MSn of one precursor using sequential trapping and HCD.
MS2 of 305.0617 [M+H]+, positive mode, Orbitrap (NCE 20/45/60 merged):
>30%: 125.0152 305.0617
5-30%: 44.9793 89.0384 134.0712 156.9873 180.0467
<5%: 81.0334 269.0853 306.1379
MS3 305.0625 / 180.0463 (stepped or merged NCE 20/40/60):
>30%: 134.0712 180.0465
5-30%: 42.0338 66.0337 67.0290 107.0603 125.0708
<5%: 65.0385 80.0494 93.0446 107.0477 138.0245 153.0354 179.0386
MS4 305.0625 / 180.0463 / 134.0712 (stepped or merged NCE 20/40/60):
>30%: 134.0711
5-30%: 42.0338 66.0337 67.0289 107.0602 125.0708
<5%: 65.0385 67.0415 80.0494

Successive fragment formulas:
C14H14ClN4S+, minus C7H6Cl gives C7H8N4S+, minus NS gives C7H8N3+
{"formula": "C14H13ClN4S", "smiles": "Cc1cc(C)n2c(SCc3ccccc3Cl)nnc2n1"}
